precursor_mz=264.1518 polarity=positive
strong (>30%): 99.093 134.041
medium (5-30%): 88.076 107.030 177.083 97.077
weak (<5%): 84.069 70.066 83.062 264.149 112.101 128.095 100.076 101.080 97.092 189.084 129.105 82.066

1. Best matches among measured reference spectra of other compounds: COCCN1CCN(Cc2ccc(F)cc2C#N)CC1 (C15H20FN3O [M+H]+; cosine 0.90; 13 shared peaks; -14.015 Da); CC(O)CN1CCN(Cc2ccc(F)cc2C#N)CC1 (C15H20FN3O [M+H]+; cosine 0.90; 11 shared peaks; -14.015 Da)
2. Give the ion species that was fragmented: [M+H]+
3. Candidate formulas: C12H23FNO2P (-2.0 ppm), C13H23ClFNO (-2.6 ppm), C14H21N3S (-4.2 ppm), C14H18FN3O (+4.3 ppm), C9H18F5N3 (+9.3 ppm); 9 CHNOPSFCl formulas within 10 ppm
4. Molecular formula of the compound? C14H18FN3O
5. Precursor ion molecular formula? C14H19FN3O+
6. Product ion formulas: 177.083 C10H10FN2+; 134.041 C8H5FN+; 107.030 C7H4F+; 99.093 C5H11N2+; 88.076 C4H10NO+
7. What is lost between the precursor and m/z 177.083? C4H9NO
8. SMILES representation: N#Cc1cc(F)ccc1CN1CCN(CCO)CC1
9. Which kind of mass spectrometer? Bruker timsTOF Pro 2
10. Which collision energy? 40 eV
